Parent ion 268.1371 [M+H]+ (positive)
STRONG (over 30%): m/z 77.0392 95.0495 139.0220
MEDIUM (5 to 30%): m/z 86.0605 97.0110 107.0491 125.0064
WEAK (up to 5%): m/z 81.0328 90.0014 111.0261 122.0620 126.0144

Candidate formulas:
C7H21N7S2 (-0.6 ppm), C12H15F2N5 (+1.0 ppm), C14H21NO2S (+2.0 ppm), C10H21NO7 (-7.4 ppm), C7H18FN7OS (+7.7 ppm); 10 CHNOPSFCl formulas within 10 ppm
Which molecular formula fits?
C14H21NO2S
Interpreted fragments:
139.0220 C7H7OS+; 125.0064 C6H5OS+; 97.0110 C5H5S+; 95.0495 C6H7O+; 77.0392 C6H5+
Structure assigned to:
2-[(4-hydroxyphenyl)sulfanyl]-N,N-bis(propan-2-yl)acetamide
Any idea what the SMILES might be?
CC(C)N(C(=O)CSc1ccc(O)cc1)C(C)C
Instrument:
Bruker timsTOF Pro 2
Collision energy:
60 eV
CCS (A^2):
160.8
